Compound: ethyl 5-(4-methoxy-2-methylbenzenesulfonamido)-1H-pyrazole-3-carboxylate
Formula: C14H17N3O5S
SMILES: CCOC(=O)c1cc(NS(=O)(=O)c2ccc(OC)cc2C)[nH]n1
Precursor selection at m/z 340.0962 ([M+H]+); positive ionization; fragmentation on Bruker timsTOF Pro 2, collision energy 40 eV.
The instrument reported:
294.0554 412
230.0929 45
228.0769 54
215.0696 50
200.0719 179
185.0275 494
171.9818 146
169.0330 999
160.0767 53
148.0760 62
141.0377 520
137.0604 262
126.0139 84
122.0733 661
121.0657 903
109.0281 473
109.0116 250
108.0581 542
91.0555 215
81.0332 130
Collision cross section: 182.0
